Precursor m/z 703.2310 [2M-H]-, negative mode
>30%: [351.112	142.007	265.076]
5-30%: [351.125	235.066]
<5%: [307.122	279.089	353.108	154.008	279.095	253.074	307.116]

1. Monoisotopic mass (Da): 352.1190
2. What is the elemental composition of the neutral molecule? C17H21ClN2O4
3. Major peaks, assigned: 351.112 C17H20ClN2O4-, 307.122 C16H20ClN2O2-, 142.007 C6H5ClNO-
4. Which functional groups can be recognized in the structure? lactone; amide; phenol; tertiary amine; benzene ring; piperidine; aryl chloride
5. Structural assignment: CC1CC(N2CCC(C(=O)Nc3cc(Cl)ccc3O)CC2)C(=O)O1
6. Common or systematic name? N-(5-chloro-2-hydroxyphenyl)-1-(5-methyl-2-oxooxolan-3-yl)piperidine-4-carboxamide
7. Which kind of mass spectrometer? Bruker timsTOF Pro 2
8. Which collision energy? 60 eV
9. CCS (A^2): 251.1
